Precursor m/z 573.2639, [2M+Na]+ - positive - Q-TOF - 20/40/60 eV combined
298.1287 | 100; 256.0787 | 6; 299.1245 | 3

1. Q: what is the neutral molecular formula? C13H17N5O2
2. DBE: 8
